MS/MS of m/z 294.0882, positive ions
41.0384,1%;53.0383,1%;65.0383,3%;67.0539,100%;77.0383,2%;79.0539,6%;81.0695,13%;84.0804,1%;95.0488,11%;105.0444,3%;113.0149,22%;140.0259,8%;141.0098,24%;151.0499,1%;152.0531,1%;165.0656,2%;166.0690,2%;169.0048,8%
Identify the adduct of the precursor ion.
[M+H]+
Which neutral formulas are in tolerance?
C10H17Cl2N5O (-0.3 ppm), C9H11N9OS (+0.7 ppm), C13H12FN3O4 (-0.9 ppm), C15H16ClNO3 (-3.2 ppm), C7H18Cl2FN5O2 (-4.2 ppm); 18 CHNOPSFCl formulas within 5 ppm
Anyone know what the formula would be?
C15H16ClNO3
Assigned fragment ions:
169.0048 C8H6ClO2+, 141.0098 C7H6ClO+, 140.0259 C7H7ClN+, 113.0149 C6H6Cl+, 95.0488 C6H7O+, 81.0695 C6H9+, 79.0539 C6H7+, 67.0539 C5H7+
Q: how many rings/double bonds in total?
8
Suggested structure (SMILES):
O=C(CC1C=CCC1)NC(C(=O)O)c1ccc(Cl)cc1
MS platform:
Orbitrap ID-X
Energy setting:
NCE 60%
